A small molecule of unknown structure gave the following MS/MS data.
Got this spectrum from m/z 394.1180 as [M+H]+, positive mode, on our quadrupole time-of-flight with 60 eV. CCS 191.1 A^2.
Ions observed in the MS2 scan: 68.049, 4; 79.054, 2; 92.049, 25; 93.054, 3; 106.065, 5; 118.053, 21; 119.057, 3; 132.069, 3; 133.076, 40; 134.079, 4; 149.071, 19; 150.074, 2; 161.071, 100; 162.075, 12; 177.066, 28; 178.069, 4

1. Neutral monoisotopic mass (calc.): 393.1107
2. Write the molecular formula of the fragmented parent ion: C16H20N5O5S+
3. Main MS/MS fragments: 161.071 C9H9N2O+; 149.071 C8H9N2O+; 133.076 C8H9N2+; 118.053 C7H6N2+; 68.049 C4H6N+
4. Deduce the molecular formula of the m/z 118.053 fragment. C7H6N2+
5. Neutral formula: C16H19N5O5S
6. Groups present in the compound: alcohol; sulfonamide; benzene ring; pyrrolidine; imidazole
7. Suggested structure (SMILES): Cc1noc(C2CC(O)CN2S(=O)(=O)c2ccc3c(c2)n(C)c(=O)n3C)n1
